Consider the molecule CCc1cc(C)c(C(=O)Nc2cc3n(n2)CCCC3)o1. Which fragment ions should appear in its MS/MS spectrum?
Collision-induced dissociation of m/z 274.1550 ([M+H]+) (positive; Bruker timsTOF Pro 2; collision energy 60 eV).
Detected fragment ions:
77.040 9 C6H5+
79.055 8 C6H7+
81.071 5 C6H9+
91.055 3 C7H7+
94.043 5
122.036 100 C5H4N3O+
136.088 3 C7H10N3+
137.061 38 C8H9O2+
164.083 6 C8H10N3O+
198.103 2 C12H12N3+
